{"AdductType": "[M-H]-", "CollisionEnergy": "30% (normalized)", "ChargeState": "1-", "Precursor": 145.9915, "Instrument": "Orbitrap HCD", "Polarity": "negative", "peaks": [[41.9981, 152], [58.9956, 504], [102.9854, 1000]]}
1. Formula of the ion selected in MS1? C4H4NO3S-
2. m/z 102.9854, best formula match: C3H3O2S-
3. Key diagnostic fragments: 41.9981 = cyanate
4. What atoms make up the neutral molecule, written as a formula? C4H5NO3S
5. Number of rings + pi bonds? 3
6. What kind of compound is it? Amino acids, peptides, and analogues
7. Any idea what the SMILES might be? O=C1NC(C(=O)O)CS1
8. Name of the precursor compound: Procysteine
